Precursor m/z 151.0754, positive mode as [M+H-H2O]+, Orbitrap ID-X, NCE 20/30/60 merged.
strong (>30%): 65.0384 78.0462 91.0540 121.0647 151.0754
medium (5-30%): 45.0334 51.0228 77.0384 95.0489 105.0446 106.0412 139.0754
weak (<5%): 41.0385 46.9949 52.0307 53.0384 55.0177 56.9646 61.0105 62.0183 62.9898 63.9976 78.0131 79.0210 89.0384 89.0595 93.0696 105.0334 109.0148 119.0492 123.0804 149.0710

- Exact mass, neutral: 168.0786
- State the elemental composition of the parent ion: C9H11O2+
- Annotated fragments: 139.0754 C8H11O2+; 121.0647 C8H9O+; 95.0489 C6H7O+; 91.0540 C7H7+; 78.0462 C6H6+
- Composition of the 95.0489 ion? C6H7O+
- In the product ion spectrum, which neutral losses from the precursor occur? CH2O (formaldehyde) to 121.0647
- Diagnostic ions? 121.0647 = methoxybenzyl, 91.0540 = benzyl/tropylium, 77.0384 = phenyl
- Empirical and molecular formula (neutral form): C9H12O3
- Double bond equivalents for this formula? 4
- What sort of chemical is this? Methoxybenzenes
- What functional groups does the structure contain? alcohol; methoxy; benzene ring
- Name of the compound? 2,4-Dimethoxybenzyl alcohol
- Report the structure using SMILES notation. COc1cc(OC)ccc1CO
